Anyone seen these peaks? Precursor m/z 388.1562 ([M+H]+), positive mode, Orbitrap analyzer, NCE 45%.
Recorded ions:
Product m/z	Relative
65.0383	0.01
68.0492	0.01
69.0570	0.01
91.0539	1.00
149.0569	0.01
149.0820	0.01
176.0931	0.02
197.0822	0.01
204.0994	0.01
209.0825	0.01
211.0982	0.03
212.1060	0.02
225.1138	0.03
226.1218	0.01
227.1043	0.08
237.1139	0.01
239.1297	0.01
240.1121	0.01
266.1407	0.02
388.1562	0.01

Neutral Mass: 387.1477
Formula: C17H21N7O2S
Fragments: 227.1043 C11H11N6+; 91.0539 C7H7+
Rdbe: 11
Smiles: CCS(=O)(=O)N1CCN(c2ncnc3c2nnn3Cc2ccccc2)CC1
Name: 1-{3-BENZYL-3H-[1,2,3]TRIAZOLO[4,5-D]PYRIMIDIN-7-YL}-4-(ETHANESULFONYL)PIPERAZINE
